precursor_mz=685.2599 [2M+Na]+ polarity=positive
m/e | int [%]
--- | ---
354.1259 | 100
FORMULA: C17H21N3O2S
INSTRUMENT: Bruker timsTOF Pro 2
COLLISION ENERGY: 20 eV
CCS: 263.6
